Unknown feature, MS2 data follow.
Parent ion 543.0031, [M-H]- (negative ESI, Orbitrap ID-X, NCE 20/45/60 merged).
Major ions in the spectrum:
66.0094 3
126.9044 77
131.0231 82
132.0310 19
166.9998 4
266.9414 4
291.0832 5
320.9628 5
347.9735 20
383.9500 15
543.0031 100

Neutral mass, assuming [M-H]-: 543.0031 + 1.0073 = 544.0104 Da.
Allowing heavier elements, C18H18ClIN6O4 fits at -3.5 ppm (RDBE 12).
Here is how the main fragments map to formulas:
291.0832 C11H11N6O4-, loss of C7H6ClI
166.9998 C5H2ClN5-, loss of C13H15INO4
132.0310 C5H2N5-, loss of C13H15ClINO4
131.0231 C5HN5-, loss of C13H16ClINO4
126.9044 I-, loss of C18H17ClN6O4; iodide
Hit: 2-Cl-IB-Meca, C18H18ClIN6O4, CNC(=O)C1OC(n2cnc3c(NCc4cccc(I)c4)nc(Cl)nc32)C(O)C1O
Which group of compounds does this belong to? Nucleosides, nucleotides, and analogues / Purine nucleosides
